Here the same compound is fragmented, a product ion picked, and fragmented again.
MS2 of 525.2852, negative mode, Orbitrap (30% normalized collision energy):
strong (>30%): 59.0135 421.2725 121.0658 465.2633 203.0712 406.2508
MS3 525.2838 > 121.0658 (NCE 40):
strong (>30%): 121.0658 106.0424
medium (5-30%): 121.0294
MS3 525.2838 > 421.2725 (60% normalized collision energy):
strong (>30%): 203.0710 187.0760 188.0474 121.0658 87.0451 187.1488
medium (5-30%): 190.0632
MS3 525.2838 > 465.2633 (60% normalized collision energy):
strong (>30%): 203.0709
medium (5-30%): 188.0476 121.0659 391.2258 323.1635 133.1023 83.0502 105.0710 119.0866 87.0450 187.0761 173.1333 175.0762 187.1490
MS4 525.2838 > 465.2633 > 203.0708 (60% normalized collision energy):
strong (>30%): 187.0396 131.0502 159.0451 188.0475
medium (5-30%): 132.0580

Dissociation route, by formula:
C31H41O7- -(C23H32O6)-> C8H9O-
C31H41O7- -(C3H4O4)-> C28H37O3-
C31H41O7- -(C2H4O2)-> C29H37O5- -(C17H26O2)-> C12H11O3-
adduct	[M-H]-
formula	C31H42O7
class	Steroids and steroid derivatives / Steroid esters
smiles	C12C(C)C(=O)C=CC1(C)C1CCC3C(=C(CCC=C(C)C)C(=O)O)C(OC(C)=O)CC3(C)C1(C)C(=O)C2O
name	Helvolinic acid
reported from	Chaetomidium setosum, Cephalosporium caerulens
